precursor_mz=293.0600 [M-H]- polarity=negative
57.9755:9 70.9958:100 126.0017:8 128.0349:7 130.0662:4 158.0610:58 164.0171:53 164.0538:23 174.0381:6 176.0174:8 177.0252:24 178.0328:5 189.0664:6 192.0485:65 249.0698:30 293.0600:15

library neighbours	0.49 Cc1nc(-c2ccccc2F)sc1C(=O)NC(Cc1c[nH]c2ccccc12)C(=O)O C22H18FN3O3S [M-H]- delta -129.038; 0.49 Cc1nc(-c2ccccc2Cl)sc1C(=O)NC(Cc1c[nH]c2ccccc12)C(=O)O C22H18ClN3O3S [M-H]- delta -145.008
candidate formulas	C13H14N2O4S (-0.5 ppm), C11H16FO6P (+1.4 ppm), C8H15ClN6O2S (+2.4 ppm), C7H17Cl2FN4O3 (+3.7 ppm), C10H15FN2O5S (-4.4 ppm); 28 CHNOPSFCl formulas within 5 ppm
formula	C13H14N2O4S
fragments	249.0698 C12H13N2O2S-, 164.0171 C8H6NOS-, 126.0017 C5H4NOS-
neutral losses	CO2 (carbon dioxide) to 249.0698
rdbe	8
groups	carboxylic acid, amide, furan, thiazole
smiles	O=C(O)C(C)N(C)C(=O)c1nc(-c2ccco2)sc1C
instrument	Orbitrap ID-X, MSn scans merged into one pseudo-MS2
collision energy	merged NCE 20/30/40/60
